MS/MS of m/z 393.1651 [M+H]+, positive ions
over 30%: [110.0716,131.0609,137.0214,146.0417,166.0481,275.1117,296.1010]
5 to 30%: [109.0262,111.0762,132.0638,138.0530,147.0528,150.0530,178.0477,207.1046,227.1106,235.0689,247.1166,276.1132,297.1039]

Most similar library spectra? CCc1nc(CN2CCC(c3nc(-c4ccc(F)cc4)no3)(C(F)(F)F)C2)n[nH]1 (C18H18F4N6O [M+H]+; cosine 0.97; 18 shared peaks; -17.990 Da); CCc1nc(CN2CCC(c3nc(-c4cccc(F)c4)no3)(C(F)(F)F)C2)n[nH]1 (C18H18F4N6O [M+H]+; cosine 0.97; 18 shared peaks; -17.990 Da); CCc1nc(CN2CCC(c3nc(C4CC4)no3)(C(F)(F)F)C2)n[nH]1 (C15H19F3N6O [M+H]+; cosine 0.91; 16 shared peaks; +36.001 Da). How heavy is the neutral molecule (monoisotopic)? 392.1572. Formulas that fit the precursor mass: C18H19F3N6O (+1.5 ppm), C16H24F3N4O2P (-2.7 ppm), C16H27ClFN4O2P (+8.7 ppm); 130 CHNOPSFCl formulas within 10 ppm. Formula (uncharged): C18H19F3N6O. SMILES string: CCc1nc(CN2CCC(c3nc(-c4ccccc4)no3)(C(F)(F)F)C2)n[nH]1. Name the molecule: 5-{1-[(5-ethyl-1H-1,2,4-triazol-3-yl)methyl]-3-(trifluoromethyl)pyrrolidin-3-yl}-3-phenyl-1,2,4-oxadiazole. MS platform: Bruker timsTOF Pro 2. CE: 40 eV. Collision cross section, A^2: 187.0.
